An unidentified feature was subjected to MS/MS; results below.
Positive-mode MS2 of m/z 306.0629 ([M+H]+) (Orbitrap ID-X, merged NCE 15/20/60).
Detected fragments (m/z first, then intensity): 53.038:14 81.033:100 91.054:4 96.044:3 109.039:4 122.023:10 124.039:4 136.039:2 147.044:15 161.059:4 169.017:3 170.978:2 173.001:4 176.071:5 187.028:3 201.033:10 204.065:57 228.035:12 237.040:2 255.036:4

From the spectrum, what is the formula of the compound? C14H12ClN3O3
Please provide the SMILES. O=C(NCc1ccco1)c1ccc(Cn2cc(Cl)cn2)o1
